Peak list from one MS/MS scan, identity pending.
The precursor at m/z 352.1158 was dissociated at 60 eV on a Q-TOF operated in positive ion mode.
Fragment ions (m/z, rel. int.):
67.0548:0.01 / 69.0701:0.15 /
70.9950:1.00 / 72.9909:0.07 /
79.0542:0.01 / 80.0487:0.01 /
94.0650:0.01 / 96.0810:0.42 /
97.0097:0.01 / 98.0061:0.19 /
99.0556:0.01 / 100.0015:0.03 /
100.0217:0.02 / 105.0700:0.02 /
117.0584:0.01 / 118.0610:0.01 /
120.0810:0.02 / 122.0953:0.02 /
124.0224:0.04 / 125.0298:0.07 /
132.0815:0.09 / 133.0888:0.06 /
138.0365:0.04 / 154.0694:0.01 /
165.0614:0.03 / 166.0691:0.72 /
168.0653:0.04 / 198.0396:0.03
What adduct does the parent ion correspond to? [M+H]+
Proposed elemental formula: C16H21N3O2S2
Please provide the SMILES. Cc1cc(NC(=O)C(C)SCc2csc(C3CCCC3)n2)no1
